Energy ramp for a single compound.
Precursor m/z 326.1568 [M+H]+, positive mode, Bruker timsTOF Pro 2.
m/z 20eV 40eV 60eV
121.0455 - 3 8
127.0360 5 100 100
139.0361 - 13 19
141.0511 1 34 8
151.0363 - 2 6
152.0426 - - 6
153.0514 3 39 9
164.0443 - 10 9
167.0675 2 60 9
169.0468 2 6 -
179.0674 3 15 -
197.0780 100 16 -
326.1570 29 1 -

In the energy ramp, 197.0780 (C11H11F2O+) starts as the base peak and 127.0360 (C7H5F2+) ends as it.
Annotate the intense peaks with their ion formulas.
197.0780 C11H11F2O+, 179.0674 C11H9F2+, 167.0675 C10H9F2+, 164.0443 C10H6F2+, 153.0514 C9H7F2+, 141.0511 C8H7F2+, 139.0361 C8H5F2+, 127.0360 C7H5F2+
Anyone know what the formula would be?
C17H21F2NO3
Resolved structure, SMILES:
CC1CN(C(=O)C2(c3ccc(F)cc3F)CCOCC2)CCO1
